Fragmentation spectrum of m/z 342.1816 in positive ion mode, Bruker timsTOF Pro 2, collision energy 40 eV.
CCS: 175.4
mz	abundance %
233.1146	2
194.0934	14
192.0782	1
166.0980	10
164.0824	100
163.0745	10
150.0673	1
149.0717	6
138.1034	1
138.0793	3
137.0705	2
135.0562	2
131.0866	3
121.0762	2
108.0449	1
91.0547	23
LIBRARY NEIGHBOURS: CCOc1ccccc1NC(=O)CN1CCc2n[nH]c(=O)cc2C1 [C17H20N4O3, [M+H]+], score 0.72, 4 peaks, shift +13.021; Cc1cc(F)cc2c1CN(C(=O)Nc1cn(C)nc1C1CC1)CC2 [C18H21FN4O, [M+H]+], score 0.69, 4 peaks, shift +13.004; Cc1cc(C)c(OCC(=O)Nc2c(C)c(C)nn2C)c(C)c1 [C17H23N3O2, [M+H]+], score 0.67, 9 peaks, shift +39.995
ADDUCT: [M+H]+
NEUTRAL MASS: 341.1739
FORMULA: C19H23N3O3
FRAGMENTS: 194.0934 C9H12N3O2+, 164.0824 C8H10N3O+, 91.0547 C7H7+
DIAGNOSTIC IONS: 91.0547 = benzyl/tropylium
GROUPS: amide; alcohol; benzene ring
SMILES: Cn1nc2c(cc1=O)CN(C(=O)C(C)(O)CCc1ccccc1)CC2
